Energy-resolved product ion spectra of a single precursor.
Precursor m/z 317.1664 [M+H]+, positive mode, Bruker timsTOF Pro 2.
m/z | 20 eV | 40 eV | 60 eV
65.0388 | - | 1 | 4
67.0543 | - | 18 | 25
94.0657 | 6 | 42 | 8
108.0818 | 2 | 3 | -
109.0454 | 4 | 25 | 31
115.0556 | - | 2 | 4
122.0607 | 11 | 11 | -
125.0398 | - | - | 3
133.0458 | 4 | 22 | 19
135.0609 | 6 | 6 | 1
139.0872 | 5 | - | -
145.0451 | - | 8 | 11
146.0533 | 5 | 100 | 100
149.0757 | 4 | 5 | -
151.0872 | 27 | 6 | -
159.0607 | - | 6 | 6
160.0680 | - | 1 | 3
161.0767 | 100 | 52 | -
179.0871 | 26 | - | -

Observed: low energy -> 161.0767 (C11H10F+) base peak; high energy -> 146.0533 (C10H7F+) base peak.
Propose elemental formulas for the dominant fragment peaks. 179.0871 C11H12FO+; 161.0767 C11H10F+; 146.0533 C10H7F+; 145.0451 C10H6F+; 133.0458 C9H6F+; 109.0454 C7H6F+; 67.0543 C5H7+. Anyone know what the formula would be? C18H21FN2O2. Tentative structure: N#CC1(C(=O)NCC2CCOC2c2ccc(F)cc2)CCCC1.
